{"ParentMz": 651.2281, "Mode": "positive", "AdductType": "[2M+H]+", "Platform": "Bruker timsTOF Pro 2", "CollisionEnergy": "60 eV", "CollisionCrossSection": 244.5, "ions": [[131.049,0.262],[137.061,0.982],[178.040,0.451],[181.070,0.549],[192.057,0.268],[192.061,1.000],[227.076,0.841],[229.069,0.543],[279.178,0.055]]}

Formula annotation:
C14H19N3O4S
Determine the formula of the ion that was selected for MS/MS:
C28H39N6O8S2+
Annotated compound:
4-methoxy-5-methyl-N-(5-methyl-1,3,4-oxadiazol-2-yl)-2-(propan-2-yl)benzene-1-sulfonamide
What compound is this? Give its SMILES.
n1nc(C)oc1NS(=O)(=O)c1cc(C)c(OC)cc1C(C)C
